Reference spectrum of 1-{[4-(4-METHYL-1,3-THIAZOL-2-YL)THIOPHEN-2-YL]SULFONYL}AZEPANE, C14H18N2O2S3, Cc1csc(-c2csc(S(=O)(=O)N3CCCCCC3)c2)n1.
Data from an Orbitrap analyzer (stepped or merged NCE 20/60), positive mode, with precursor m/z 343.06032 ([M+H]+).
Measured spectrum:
{"peak_mz": [55.05392, 70.06473, 98.09600, 124.02117, 179.99352, 181.00138, 182.00919, 343.05998],
 "rel": [0.04, 0.09, 0.09, 0.05, 0.10, 0.26, 0.14, 1.00],
 "ann": ["C4H7+", "C4H8N+", "C6H12N+", "C6H6NS+", "C8H6NS2+", "C8H7NS2+", "C8H8NS2+", "C14H19N2O2S3+"]}
